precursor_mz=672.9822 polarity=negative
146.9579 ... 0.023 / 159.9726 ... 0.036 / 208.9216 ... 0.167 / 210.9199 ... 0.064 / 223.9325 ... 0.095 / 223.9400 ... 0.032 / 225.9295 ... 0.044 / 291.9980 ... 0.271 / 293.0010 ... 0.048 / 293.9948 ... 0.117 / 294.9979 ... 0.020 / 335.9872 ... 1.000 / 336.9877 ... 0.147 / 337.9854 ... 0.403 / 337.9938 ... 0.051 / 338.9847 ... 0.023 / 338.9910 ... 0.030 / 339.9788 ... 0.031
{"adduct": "[2M-H]-", "formula": "C12H13Cl2NO4S", "fragments": "335.9872 C12H12Cl2NO4S-, 291.9980 C11H12Cl2NO2S-", "smiles": "C1CN(S(=O)(=O)c2cc(Cl)cc(Cl)c2)CCC1C(=O)O", "name": "1-(3,5-dichlorobenzenesulfonyl)piperidine-4-carboxylic acid", "instrument": "Bruker timsTOF Pro 2", "collision_energy": "20/40/60 eV combined", "ccs": "225.9"}
